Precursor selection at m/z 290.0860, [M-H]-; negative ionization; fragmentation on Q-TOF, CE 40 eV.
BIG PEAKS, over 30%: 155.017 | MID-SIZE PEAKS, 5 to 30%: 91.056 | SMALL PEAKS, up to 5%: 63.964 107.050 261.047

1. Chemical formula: C15H17NO3S
2. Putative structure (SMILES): CCOc1ccc(NS(=O)(=O)c2cccc(C)c2)cc1
